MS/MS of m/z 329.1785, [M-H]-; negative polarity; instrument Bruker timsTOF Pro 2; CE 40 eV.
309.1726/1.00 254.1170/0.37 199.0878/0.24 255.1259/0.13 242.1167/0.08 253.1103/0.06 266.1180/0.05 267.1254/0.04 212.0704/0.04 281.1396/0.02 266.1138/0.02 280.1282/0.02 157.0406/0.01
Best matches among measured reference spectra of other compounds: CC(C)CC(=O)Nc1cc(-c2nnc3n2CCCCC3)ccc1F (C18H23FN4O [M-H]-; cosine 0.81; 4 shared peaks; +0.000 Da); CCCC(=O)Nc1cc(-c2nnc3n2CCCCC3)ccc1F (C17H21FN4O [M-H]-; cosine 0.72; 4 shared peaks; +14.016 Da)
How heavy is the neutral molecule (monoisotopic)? 330.1856
Possible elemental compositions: C18H23FN4O (+0.6 ppm), C16H28FN2O2P (-4.4 ppm), C15H29F3O2S (+5.3 ppm), C13H26N6O2S (+6.0 ppm); 31 CHNOPSFCl formulas within 10 ppm
Determine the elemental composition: C18H23FN4O
Can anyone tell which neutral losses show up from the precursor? FH (hydrogen fluoride) to 309.1726
Structure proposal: CCCCC(=O)Nc1cc(-c2nnc3n2CCCCC3)ccc1F
